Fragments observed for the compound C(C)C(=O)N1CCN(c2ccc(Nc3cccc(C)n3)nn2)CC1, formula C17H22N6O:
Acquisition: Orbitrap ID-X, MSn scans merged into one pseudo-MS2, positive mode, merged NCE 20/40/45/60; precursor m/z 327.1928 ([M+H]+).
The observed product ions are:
44.049 3 C2H6N+
57.033 2 C3H5O+
65.038 6
70.065 5 C4H8N+
80.049 5 C5H6N+
83.060 2 C4H7N2+
92.049 3 C6H6N+
110.060 12 C6H8NO+
170.071 4 C10H8N3+
185.082 32 C10H9N4+
187.098 4 C10H11N4+
202.109 2 C10H12N5+
215.079 2
228.124 19 C12H14N5+
271.167 64 C14H19N6+
327.193 100 C17H23N6O+
